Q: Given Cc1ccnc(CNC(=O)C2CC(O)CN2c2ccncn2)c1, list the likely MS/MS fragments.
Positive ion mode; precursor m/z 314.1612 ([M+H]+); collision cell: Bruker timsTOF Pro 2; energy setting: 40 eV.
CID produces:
• 164.083 / 100 "C8H10N3O+"
• 146.072 / 47 "C8H8N3+"
• 136.087 / 14 "C7H10N3+"
• 108.056 / 4 "C5H6N3+"
• 120.056 / 3 "C6H6N3+"
CCS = 172.9
